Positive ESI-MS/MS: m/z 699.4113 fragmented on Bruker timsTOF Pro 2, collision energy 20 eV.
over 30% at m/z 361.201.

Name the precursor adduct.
[2M+Na]+
Mass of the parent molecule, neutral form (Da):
338.2107
Composition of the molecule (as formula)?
C20H26N4O
What's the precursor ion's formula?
C40H52N8NaO2+
RDBE:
10
